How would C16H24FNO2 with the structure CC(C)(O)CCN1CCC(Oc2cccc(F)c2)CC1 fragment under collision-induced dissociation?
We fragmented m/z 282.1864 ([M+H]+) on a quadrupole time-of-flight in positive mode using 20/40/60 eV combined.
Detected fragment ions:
#ProductMz;RelativeIntensity;ion
282.187;1000;C16H25FNO2+
264.176;55;C16H23FNO+
208.114;789;C12H15FNO+
165.072;36;C10H10FO+
125.041;103;C7H6FO+
109.046;112;C7H6F+
98.097;24;C6H12N+
97.089;55;C6H11N+
97.045;28;C6H6F+
96.082;108;C6H10N+
95.030;53;C6H4F+
82.065;39;C5H8N+
Collision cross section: 169.7
